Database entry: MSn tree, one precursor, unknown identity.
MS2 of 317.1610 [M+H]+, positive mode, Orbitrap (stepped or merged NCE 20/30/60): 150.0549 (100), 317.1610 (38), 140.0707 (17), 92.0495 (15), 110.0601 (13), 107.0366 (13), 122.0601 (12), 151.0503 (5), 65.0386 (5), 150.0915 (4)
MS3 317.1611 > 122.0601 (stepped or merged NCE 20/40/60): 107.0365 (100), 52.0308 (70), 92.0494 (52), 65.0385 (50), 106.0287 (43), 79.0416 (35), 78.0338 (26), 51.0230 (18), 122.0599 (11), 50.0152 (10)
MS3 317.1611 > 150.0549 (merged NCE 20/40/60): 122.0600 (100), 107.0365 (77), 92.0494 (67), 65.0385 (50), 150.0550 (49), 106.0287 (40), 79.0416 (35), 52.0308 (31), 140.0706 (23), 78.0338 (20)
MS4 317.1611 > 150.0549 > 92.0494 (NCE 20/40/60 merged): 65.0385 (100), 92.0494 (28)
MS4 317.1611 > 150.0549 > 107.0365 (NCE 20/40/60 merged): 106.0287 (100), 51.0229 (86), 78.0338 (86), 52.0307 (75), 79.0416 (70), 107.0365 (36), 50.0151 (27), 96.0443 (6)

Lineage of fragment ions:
C16H21N4O3+ -(C9H13N3O2)-> C7H8NO+
C16H21N4O3+ -(C8H13N3O)-> C8H8NO2+ -(C2H2O2)-> C6H6N+
C16H21N4O3+ -(C8H13N3O)-> C8H8NO2+ -(C2H3O)-> C6H5NO+
FORMULA: C16H20N4O3
SMILES: COc1cncc(C(=O)NC2CCCC2Oc2cn[nH]c2)c1C
